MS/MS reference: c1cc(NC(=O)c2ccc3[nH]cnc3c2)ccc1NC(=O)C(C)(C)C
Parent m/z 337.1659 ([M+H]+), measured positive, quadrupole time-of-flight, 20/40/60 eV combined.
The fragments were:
30-100% at m/z 117.046 [C7H5N2+]; 145.041 [C8H5N2O+]; 253.108 [C14H13N4O+]; 337.167 [C19H21N4O2+].
5-30% at m/z 90.035 [C6H4N+]; 119.061 [C7H7N2+]; 263.093 [C15H11N4O+].
0-5% at m/z 92.050 [C6H6N+]; 193.134 [C11H17N2O+]; 319.156 [C19H19N4O+].
Collision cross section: 181.0
